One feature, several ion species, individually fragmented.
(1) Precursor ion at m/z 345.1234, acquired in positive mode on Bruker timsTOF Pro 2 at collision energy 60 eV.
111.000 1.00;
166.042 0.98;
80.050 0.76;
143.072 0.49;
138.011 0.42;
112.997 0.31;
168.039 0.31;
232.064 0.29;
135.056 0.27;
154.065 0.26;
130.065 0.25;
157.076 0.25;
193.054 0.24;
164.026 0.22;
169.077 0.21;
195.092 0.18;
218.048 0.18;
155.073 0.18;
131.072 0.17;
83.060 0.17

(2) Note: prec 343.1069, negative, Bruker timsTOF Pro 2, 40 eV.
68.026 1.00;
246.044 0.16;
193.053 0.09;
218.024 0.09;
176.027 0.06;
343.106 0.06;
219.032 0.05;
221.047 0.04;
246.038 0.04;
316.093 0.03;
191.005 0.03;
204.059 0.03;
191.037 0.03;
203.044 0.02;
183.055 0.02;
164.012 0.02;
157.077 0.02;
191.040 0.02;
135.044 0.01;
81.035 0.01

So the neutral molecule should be 344.1161 from 345.1234 as [M+H]+; 344.1142 from 343.1069 as [M-H]-.
{"formula": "C16H17ClN6O", "fragments": "from the [M-H]- precursor, 246.044 C12H9ClN3O-; 219.032 C11H8ClN2O-; 193.053 C10H10ClN2-; 176.027 C10H7ClN-; 68.026 C2H2N3-", "smiles": "CCc1c(NC(=O)C(C)n2cncn2)cnn1-c1cccc(Cl)c1"}
